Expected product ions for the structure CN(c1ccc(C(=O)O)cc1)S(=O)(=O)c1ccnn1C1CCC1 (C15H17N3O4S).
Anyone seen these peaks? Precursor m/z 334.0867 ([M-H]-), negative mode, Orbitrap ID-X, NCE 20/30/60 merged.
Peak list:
MZ,Abundance,assignment
66.034,3.6,
67.030,88.9,C3H3N2-
94.066,10.0,C6H8N-
114.997,3.4,C3H3N2OS-
121.077,12.3,C7H9N2-
149.048,4.1,C8H7NO2-
169.044,26.6,C7H9N2OS-
185.039,100.0,C7H9N2O2S-
226.135,14.9,
290.097,7.2,C14H16N3O2S-
334.086,54.4,C15H16N3O4S-
